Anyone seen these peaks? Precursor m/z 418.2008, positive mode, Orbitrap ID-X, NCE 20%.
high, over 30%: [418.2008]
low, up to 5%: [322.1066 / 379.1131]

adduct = [M+H]+
candidate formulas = C13H30Cl2FN9O (+0.2 ppm), C16H33F2N3O3S2 (+0.9 ppm), C26H27NO4 (-1.2 ppm), C17H29FN5O4P (-1.4 ppm), C18H29ClFN5O3 (-1.9 ppm); 53 CHNOPSFCl formulas within 5 ppm
formula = C26H27NO4
smiles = c1cc(C(=O)c2cn(CC3CCCCC3)c3cc4c(cc3c2=O)OCCO4)ccc1C
